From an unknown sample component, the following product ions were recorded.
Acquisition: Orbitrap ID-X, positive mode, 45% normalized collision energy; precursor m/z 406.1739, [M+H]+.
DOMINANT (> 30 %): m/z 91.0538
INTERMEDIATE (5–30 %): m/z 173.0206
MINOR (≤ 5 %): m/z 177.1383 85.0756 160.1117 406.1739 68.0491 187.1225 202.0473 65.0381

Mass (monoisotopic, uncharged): 405.1664. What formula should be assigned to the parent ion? C21H23F3N3O2+. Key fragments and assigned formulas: 177.1383 C11H17N2+; 173.0206 C8H4F3O+; 160.1117 C11H14N+; 91.0538 C7H7+; 85.0756 C4H9N2+. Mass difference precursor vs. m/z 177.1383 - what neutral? C10H6F3NO2. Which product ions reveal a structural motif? 91.0538 = benzyl/tropylium. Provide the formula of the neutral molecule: C21H22F3N3O2. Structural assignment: C1CC(NC(=O)CNC(=O)c2cccc(C(F)(F)F)c2)CN1Cc1ccccc1.
